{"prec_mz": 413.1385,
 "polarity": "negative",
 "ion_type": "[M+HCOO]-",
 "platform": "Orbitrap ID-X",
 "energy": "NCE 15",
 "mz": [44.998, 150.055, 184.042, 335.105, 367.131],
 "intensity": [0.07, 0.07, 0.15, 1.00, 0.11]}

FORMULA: C17H24N2O5S
SMILES: COC(=O)C(CCSC)NC(=O)CCNC(=O)c1cccc(OC)c1
